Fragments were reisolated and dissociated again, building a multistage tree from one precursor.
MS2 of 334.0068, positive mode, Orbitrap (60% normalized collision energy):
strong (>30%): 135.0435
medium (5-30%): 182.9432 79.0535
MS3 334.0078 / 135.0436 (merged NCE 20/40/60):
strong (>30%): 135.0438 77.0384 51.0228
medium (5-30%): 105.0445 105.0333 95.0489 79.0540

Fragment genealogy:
C15H13BrNO3+, minus C7H6BrNO gives C8H7O2+
Adduct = [M+H]+
Formula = C15H12BrNO3
Smiles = O=C(NCc1ccc2c(c1)OCO2)c1cccc(Br)c1
